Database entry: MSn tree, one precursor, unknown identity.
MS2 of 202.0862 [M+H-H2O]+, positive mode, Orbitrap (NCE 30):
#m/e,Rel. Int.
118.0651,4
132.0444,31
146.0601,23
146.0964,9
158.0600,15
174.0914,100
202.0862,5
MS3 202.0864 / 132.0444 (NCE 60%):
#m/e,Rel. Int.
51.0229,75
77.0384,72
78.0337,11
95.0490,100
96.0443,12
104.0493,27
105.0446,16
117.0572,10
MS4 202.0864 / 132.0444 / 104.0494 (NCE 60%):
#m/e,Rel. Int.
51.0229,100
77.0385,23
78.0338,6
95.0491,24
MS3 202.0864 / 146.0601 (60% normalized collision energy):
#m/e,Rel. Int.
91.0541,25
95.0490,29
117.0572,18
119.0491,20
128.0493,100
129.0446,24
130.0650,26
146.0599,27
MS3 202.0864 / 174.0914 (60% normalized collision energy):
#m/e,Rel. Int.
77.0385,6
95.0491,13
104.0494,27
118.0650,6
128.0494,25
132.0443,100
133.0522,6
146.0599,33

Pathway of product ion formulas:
C12H12NO2+, minus C4H6O gives C8H6NO+, minus CO gives C7H6N+
C12H12NO2+, minus C3H4O gives C9H8NO+
C12H12NO2+, minus CO gives C11H12NO+
Formula: C12H13NO3
Smiles: O=C(O)CCC1Cc2ccccc2NC1=O
